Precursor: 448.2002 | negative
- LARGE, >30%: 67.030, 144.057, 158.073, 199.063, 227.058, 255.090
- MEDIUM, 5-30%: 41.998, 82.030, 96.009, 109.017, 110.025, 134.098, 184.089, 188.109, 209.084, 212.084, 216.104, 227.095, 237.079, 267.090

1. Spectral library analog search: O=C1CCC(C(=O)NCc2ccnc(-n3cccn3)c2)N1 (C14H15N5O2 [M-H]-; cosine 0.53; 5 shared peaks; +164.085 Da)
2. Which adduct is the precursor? [M+HCOO]-
3. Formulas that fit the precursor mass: C19H34Cl2F3N (-0.1 ppm), C21H30N3O3P (-1.2 ppm), C14H27FN9O2P (+2.6 ppm), C23H25N5O2 (+2.9 ppm), C15H35ClFN5S2 (+3.4 ppm); 39 CHNOPSFCl formulas within 5 ppm
4. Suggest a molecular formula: C23H25N5O2
5. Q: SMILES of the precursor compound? Cc1cc(C)c(N2CC(C(=O)NCc3ccnc(-n4ccnc4)c3)CC2=O)c(C)c1
6. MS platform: Orbitrap ID-X
7. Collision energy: NCE 60%
